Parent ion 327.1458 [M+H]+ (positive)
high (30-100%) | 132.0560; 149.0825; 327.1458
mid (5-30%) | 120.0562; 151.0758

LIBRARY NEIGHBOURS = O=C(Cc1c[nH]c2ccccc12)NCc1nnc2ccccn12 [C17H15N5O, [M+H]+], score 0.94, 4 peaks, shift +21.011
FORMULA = C17H18N4O3
RDBE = 11
SMILES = COc1ccc(CC(=O)NCc2nnc3ccccn23)cc1OC
INSTRUMENT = Bruker timsTOF Pro 2
COLLISION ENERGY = 20 eV
CCS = 169.8
